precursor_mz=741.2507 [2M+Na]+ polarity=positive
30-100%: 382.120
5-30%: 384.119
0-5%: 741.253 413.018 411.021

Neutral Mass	359.1304
Formula	C18H21N3O3S
Precursor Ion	C36H42N6NaO6S2+
Instrument	Bruker timsTOF Pro 2
Collision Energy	20/40/60 eV combined
Ccs	269.9
